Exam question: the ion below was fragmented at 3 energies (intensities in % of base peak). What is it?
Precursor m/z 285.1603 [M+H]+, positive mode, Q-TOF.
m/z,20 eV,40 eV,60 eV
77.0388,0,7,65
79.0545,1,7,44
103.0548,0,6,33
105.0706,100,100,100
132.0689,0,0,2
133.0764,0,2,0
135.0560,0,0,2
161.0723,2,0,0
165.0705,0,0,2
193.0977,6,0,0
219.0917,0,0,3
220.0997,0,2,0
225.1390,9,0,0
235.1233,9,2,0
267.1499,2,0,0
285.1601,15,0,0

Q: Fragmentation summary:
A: 105.0706 C8H9+, 103.0548 C8H7+, 79.0545 C6H7+, 77.0388 C6H5+
Q: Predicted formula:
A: C17H20N2O2
Q: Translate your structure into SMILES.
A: c1cccc(NCc2ccccc2C)c1NC(=O)COC
